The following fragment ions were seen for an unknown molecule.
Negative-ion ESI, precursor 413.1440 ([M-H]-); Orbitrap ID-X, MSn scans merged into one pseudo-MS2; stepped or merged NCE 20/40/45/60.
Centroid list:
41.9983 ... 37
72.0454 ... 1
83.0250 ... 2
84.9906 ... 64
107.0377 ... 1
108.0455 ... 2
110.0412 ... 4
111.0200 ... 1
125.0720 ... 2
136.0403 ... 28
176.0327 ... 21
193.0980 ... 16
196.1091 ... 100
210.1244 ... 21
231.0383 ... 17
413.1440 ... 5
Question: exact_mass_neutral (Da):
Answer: 414.1515
Question: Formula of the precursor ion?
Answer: C18H20F3N4O4-
Question: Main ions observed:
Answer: 210.1244 C10H16N3O2-, 196.1091 C9H14N3O2-, 136.0403 C7H6NO2-, 84.9906 CF3O-, 41.9983 CNO-
Question: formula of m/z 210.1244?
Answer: C10H16N3O2-
Question: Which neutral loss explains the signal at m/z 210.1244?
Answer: C8H4F3NO2
Question: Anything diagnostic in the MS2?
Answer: 41.9983 = cyanate
Question: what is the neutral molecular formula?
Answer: C18H21F3N4O4
Question: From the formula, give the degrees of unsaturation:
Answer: 9
Question: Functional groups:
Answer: amide; imide; tertiary amine; urea; benzene ring; piperidine; trifluoromethyl
Question: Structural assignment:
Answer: CCN1CCC2(CC1)NC(=O)N(CC(=O)Nc1ccc(OC(F)(F)F)cc1)C2=O
